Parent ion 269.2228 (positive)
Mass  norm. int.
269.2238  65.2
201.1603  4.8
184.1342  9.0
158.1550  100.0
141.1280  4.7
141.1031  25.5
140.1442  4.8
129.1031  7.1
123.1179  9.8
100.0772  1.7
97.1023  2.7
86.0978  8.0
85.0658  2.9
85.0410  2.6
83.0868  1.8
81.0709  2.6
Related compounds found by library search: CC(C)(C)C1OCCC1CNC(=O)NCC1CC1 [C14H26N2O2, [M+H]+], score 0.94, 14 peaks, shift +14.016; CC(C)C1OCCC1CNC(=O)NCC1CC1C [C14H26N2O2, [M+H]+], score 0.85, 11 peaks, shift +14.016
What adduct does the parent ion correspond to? [M+H]+
Exact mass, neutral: 268.2151
Assigned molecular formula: C15H28N2O2
What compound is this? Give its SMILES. C1CC(CNC(=O)NCC2CC2C)C(C(C)(C)C)O1
MS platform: Bruker timsTOF Pro 2
Collision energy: 20 eV
CCS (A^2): 169.7
